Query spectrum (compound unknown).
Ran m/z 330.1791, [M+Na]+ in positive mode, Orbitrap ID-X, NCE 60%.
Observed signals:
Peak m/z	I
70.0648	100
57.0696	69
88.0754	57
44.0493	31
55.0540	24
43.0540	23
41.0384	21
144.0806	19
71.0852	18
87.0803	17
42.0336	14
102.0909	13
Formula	C16H25N3O3
Smiles	COCC(C)(C)C(=O)N1CCCC(c2noc(C3CC3)n2)C1
